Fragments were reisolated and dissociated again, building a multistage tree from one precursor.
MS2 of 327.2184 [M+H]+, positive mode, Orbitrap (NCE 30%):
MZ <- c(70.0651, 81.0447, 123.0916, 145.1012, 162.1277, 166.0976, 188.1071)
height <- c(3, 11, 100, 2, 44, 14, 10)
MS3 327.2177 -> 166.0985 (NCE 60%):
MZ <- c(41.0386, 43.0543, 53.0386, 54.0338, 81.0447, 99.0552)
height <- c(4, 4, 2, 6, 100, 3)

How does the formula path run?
C19H27N4O+ -(C11H15N)-> C8H12N3O+
Formula: C19H26N4O
Smiles: CCc1ccc2c(c1)CCN(C(=O)NCc1ccn(C(C)C)n1)C2
